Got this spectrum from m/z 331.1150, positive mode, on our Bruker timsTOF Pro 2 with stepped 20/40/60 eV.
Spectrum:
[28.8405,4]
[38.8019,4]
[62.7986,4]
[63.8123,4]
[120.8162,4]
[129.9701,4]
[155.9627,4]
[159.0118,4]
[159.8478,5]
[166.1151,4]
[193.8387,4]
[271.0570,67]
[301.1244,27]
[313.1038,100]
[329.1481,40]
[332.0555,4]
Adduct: [M+H]+
Neutral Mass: 330.1072
Formula: C14H22N2O3S2
Groups: alcohol; sulfonamide; thioether; pyridine; piperidine
Smiles: CC(C)(O)CSc1ccc(S(=O)(=O)N2CCCCC2)cn1
